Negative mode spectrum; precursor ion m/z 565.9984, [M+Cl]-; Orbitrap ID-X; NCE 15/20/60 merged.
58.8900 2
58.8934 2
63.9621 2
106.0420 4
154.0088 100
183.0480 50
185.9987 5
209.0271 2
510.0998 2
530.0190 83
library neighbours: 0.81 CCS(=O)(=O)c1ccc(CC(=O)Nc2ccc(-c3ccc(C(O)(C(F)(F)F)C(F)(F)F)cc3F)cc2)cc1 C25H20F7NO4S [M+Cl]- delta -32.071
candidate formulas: C23H18Cl2F3NO4S (+0.8 ppm), C27H7ClFN7O3 (+1.3 ppm), C17H20Cl2FN3O9S (+1.6 ppm), C13H19Cl2F3N5O8P (-2.0 ppm), C22H10ClN9O4S (+4.7 ppm); 306 CHNOPSFCl formulas within 5 ppm
formula: C23H18Cl2F3NO4S
fragments: 530.0190 C23H17Cl2F3NO4S-; 183.0480 C9H11O2S-
smiles: CCS(=O)(=O)c1ccc(CC(=O)Nc2cc(Cl)c(-c3ccccc3OC(F)(F)F)c(Cl)c2)cc1
